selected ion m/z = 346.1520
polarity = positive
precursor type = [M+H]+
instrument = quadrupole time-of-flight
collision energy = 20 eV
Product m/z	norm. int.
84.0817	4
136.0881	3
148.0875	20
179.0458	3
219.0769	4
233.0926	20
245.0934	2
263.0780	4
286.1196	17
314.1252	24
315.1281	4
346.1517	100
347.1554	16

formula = C16H19N5O4
precursor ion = C16H20N5O4+
fragments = 314.1252 C15H16N5O3+, 233.0926 C12H13N2O3+, 219.0769 C11H11N2O3+, 148.0875 C8H10N3+, 84.0817 C5H10N+
diagnostic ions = 84.0817 = tetrahydropyridinium (piperidine type)
smiles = COCc1nc(C2CCCCN2C(=O)c2ccc(C(=O)O)cn2)n[nH]1
